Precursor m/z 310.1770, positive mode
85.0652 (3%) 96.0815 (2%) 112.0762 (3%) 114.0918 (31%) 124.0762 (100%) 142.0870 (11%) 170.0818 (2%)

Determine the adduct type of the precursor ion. [M+H]+
Give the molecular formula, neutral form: C15H23N3O4
Structure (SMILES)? CCc1nc(C)c(CNC(=O)CN2CCCCC(O)C2=O)o1
Instrument: Bruker timsTOF Pro 2
CE: 40 eV
CCS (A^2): 166.0
